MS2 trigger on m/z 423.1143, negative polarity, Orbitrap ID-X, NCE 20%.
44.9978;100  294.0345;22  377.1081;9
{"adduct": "[M+HCOO]-", "formula": "C17H16F6N2O", "fragments": "377.1081 C17H15F6N2O-", "neutral_losses": "CH2O2 (formic acid from the adduct) to 377.1081", "groups": "alcohol; secondary amine; benzene ring; pyridine; piperidine; trifluoromethyl", "smiles": "OC(c1cc(C(F)(F)F)nc2c(C(F)(F)F)cccc12)C1CCCCN1", "name": "mefloquine"}
